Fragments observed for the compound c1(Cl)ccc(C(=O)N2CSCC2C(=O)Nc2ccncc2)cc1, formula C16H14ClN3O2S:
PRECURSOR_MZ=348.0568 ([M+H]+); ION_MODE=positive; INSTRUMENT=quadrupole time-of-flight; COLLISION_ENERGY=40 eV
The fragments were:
strong (>30%): 95.0607 [C5H7N2+] 138.9951 [C7H4ClO+]
medium (5-30%): 107.0615 111.0002 [C6H4Cl+]
weak (<5%): 96.0449
